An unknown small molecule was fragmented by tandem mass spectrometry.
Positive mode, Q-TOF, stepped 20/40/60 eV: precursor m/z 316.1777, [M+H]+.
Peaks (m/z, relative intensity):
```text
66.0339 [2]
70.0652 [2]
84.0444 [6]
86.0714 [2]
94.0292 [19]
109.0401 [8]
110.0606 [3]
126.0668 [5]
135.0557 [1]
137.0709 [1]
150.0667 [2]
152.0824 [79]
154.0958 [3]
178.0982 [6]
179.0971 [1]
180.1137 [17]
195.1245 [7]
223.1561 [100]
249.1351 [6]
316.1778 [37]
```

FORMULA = C16H21N5O2
SMILES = CCOc1cc(C)nc(N2CCN(C(=O)c3ccc[nH]3)CC2)n1
